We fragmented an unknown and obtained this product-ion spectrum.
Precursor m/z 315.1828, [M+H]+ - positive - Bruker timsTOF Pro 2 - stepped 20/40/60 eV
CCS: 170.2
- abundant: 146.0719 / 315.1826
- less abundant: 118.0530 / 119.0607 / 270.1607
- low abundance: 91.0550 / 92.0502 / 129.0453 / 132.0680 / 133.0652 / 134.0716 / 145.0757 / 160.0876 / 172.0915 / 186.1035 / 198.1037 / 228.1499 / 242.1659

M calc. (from [M+H]+): 315.1828 - 1.0073 = 314.1755 Da
We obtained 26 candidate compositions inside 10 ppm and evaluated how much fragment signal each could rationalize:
C10H22N10S +1.8 ppm, 75%
C8H24FN8O2P +3.6 ppm, 32%
C17H22N4O2 +4.0 ppm, 94%
C12H20F2N8 -7.6 ppm, 80%
C10H19FN10O +8.9 ppm, 85%
On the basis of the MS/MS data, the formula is C17H22N4O2 (+4.0 ppm; 9 rings and double bonds).
With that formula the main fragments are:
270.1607 C16H20N3O+, loss of formamide (or NH3 + CO) (CH3NO)
242.1659 C15H20N3+, loss of C2H3NO2
160.0876 C9H10N3+, loss of C8H13NO2
146.0719 C8H8N3+, loss of C9H15NO2
134.0716 C7H8N3+, loss of C10H15NO2
119.0607 C7H7N2+, loss of C10H16N2O2
118.0530 C7H6N2+, loss of C10H17N2O2
Everything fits (2R,5S)-5-[1-(1H-1,3-benzodiazol-2-yl)piperidin-4-yl]oxolane-2-carboxamide, C17H22N4O2, SMILES NC(=O)C1CCC(C2CCN(c3nc4ccccc4[nH]3)CC2)O1.
